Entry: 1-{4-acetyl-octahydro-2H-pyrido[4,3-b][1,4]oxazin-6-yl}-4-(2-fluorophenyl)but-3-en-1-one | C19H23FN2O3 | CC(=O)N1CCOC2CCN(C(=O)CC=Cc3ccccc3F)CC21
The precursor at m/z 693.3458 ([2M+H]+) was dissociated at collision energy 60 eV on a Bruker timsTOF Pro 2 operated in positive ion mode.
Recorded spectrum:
{"mzs": [82.066,135.060,143.120,185.130], "intensities": [10,23,16,100], "annotation": ["C5H8N+","C9H8F+","C7H15N2O+","C9H17N2O2+"]}
